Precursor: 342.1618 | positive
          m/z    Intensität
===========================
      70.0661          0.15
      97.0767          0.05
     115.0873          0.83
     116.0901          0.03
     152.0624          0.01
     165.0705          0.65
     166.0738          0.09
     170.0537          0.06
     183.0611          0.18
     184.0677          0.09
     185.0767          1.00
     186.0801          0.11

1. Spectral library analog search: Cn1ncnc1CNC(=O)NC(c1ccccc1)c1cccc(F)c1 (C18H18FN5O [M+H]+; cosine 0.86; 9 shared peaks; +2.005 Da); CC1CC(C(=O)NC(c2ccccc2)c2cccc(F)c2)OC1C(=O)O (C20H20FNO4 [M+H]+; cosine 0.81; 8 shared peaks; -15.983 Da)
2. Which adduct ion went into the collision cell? [M+H]+
3. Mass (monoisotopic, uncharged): 341.1540
4. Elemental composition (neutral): C19H20FN3O2
5. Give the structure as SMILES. C(NC(=O)NC1CCCNC1=O)(c1ccccc1)c1cccc(F)c1
6. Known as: 1-[(3-fluorophenyl)(phenyl)methyl]-3-(2-oxopiperidin-3-yl)urea
7. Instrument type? Bruker timsTOF Pro 2
8. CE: stepped 20/40/60 eV
9. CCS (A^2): 250.8
